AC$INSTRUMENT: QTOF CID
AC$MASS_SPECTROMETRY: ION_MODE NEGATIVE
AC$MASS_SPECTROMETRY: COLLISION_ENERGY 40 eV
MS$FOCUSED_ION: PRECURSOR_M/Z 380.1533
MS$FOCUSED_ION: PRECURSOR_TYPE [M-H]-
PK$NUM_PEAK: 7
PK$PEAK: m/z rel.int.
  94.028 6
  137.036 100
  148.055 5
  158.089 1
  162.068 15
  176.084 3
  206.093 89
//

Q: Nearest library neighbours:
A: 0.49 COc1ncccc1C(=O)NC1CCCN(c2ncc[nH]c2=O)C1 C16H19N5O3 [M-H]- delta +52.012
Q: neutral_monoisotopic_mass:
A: 381.1601
Q: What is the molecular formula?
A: C20H20FN5O2
Q: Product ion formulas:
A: 206.093 C10H12N3O2-
Q: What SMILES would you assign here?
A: O=C(NC(c1ccc(F)cc1)c1ncc[nH]1)c1cc(N2CCOCC2)ccn1
Q: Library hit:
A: N-[(4-fluorophenyl)(1H-imidazol-2-yl)methyl]-4-(morpholin-4-yl)pyridine-2-carboxamide
